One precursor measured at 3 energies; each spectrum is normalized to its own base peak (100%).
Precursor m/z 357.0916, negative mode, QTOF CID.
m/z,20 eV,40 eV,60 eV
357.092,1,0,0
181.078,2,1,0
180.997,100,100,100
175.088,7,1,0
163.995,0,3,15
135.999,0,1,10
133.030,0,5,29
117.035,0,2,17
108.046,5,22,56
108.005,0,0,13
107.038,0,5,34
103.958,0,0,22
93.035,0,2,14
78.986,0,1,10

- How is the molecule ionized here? [M-H]-
- Annotate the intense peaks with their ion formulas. 180.997 C8H5O3S-, 163.995 C8H4O2S-, 133.030 C8H5O2-, 117.035 C8H5O-, 108.046 C6H6NO-, 108.005 C6H4S-, 107.038 C6H5NO-, 93.035 C6H5O-
- Anyone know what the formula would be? C18H18N2O4S
- What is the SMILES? CS(=O)(=O)c1ccccc1C(=O)Nc1cccc(OCCCC#N)c1
